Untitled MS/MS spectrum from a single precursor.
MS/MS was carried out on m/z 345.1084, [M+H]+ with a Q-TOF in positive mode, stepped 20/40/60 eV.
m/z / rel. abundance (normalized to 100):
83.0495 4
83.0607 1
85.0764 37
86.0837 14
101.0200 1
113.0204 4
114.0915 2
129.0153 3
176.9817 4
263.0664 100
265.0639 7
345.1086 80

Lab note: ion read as [M+H]+, so M = 345.1084 - 1.0073 = 344.1011 Da.
Filtering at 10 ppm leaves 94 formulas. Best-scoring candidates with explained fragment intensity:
C8H18F2N8OS2 -0.5 ppm, 100%
C10H16N8O4S -1.2 ppm, 100%
C15H18F2N2O3S +1.5 ppm, 100%
C12H17ClN6O4 +3.3 ppm, 100%
C11H17N6O5P +3.8 ppm, 100%
Tie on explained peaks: C15H18F2N2O3S vs C10H16N8O4S. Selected C15H18F2N2O3S at +1.5 ppm, RDBE 7.
Given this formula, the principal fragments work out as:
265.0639 C12H13N2O3S+, loss of C3H6F2
263.0664 C10H13F2N2O2S+, loss of C5H6O
176.9817 C6H3F2O2S+, loss of C9H16N2O
86.0837 C4H10N2+, loss of C11H9F2O3S
85.0764 C4H9N2+, loss of C11H10F2O3S
Substructure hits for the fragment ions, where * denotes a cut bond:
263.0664 *N1CCN(S(=O)(=O)c2ccc(F)cc2F)CC1
176.9817 *S(=O)(=O)c1ccc(F)cc1F
86.0837 *N1CCN(*)CC1
85.0764 *N1CCN(*)CC1
Assigned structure C=CCCC(=O)N1CCN(S(=O)(=O)c2ccc(F)cc2F)CC1; molecular formula C15H18F2N2O3S.
